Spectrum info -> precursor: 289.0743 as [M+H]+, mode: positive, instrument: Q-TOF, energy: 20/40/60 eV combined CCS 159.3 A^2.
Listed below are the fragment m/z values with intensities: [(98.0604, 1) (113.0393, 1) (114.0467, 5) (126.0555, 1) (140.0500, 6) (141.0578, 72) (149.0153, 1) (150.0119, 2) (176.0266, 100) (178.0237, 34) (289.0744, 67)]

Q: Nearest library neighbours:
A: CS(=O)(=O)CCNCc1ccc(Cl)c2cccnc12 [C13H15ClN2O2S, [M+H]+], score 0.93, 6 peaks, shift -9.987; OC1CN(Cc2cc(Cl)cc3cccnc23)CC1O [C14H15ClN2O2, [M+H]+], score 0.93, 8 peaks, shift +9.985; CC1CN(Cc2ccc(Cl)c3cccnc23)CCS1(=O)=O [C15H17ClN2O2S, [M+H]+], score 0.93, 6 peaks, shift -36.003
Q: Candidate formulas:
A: C12H16O6S (+0.9 ppm), C10H16ClF3N2S (-1.6 ppm), C15H13ClN2O2 (+1.6 ppm), C9H17FO7S (-3.0 ppm), C8H16O11 (-7.8 ppm); 51 CHNOPSFCl formulas within 10 ppm
Q: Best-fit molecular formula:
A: C15H13ClN2O2
Q: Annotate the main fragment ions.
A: 176.0266 C10H7ClN+; 141.0578 C10H7N+; 140.0500 C10H6N+
Q: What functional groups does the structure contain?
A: imide; benzene ring; pyridine; aryl chloride
Q: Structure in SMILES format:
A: CC1CC(=O)N(Cc2ccc(Cl)c3cccnc23)C1=O
